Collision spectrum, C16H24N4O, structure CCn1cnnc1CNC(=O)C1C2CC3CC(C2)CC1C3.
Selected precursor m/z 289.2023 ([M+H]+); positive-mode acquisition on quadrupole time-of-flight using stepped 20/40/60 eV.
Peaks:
| Product m/z | relative abundance | Annotation |
| ----- | ----- | ----- |
| 127.0983 | 100 | C5H11N4+ |
| 135.1173 | 59 | C10H15+ |
| 289.2032 | 54 | C16H25N4O+ |
| 98.0716 | 26 | C4H8N3+ |
| 93.0703 | 11 | C7H9+ |
| 110.0715 | 8 | C5H8N3+ |
| 70.0402 | 7 | C2H4N3+ |
| 79.0543 | 6 | C6H7+ |
Collision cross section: 173.8
